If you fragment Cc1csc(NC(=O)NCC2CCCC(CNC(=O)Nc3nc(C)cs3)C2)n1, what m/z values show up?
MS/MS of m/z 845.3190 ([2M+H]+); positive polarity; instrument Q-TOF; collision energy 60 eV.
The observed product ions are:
strong (>30%): 143.154 [C8H19N2+]
medium (5-30%): 126.127 [C8H16N+] 141.010 [C5H5N2OS+] 141.013
weak (<5%): 283.167 309.135
CCS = 278.5
